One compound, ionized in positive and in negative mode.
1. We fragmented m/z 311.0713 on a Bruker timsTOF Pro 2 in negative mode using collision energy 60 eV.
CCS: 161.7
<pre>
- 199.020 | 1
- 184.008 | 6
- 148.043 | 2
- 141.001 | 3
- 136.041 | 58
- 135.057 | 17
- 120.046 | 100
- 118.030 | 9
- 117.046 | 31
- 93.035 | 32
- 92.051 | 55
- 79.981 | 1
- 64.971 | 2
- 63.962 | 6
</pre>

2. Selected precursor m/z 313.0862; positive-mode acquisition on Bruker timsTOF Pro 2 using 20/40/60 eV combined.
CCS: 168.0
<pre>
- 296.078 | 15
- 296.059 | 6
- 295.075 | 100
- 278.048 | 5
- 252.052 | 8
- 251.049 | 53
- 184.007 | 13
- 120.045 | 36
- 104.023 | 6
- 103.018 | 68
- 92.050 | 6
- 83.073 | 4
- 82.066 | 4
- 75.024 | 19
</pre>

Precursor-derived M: 312.0786 from 311.0713 as [M-H]-; 312.0789 from 313.0862 as [M+H]+.
Formula: C13H16N2O5S
Fragments: from the [M-H]- precursor, 184.008 C7H6NO3S-, 120.046 C7H6NO-, 118.030 C7H4NO-, 93.035 C6H5O-, 92.051 C6H6N-
Name: 2-[1-(4-carbamoylbenzenesulfonyl)pyrrolidin-3-yl]acetic acid
Smiles: c1(C(N)=O)ccc(S(=O)(=O)N2CCC(CC(=O)O)C2)cc1
